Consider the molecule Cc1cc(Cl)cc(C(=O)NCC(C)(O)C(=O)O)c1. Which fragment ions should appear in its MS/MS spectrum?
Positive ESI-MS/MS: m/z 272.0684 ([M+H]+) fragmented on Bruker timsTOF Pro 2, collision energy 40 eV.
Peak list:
MAJOR, 30-100% | 125.0161 [C7H6Cl+], 153.0118 [C8H6ClO+]
MODERATE, 5-30% | 89.0393 [C7H5+]
MINOR, 0-5% | 99.0003, 143.0268
